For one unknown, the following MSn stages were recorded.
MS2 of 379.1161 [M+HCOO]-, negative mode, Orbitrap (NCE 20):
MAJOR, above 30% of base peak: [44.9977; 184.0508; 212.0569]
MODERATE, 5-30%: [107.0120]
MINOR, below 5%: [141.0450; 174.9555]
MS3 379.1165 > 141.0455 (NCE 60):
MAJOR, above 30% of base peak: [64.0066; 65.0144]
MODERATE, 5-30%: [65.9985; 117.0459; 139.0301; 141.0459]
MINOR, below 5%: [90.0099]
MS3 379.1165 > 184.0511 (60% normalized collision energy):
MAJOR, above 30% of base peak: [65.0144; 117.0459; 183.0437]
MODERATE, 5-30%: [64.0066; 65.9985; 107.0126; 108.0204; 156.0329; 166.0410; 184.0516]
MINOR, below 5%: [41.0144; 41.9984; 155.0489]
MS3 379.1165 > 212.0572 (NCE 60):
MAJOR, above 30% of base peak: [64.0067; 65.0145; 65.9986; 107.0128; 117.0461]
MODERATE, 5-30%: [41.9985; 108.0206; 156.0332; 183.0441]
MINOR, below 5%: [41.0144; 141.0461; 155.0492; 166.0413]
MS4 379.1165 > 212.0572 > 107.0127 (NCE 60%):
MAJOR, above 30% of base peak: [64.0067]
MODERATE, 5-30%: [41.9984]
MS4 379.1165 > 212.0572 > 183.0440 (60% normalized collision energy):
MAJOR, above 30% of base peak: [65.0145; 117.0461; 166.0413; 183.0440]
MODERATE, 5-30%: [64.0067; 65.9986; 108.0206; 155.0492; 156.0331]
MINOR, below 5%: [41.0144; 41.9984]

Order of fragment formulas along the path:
C18H15N6O4- -(C8H9NO3)-> C10H6N5O- -(HN2)-> C10H5N3O-
- Suggest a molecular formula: C17H14N6O2
- Best-matching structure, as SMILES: O=c1c2nnn(-c3ccccc3)c2ncn1Cc1cnoc1C1CC1
